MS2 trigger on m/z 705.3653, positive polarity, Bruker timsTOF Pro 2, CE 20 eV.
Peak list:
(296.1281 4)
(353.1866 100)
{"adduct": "[2M+H]+", "formula": "C21H24N2O3", "fragments": "353.1866 C21H25N2O3+, 296.1281 C18H18NO3+", "smiles": "CC(C)COc1ccc(C(=O)Nc2cccc(C(=O)NC3CC3)c2)cc1"}
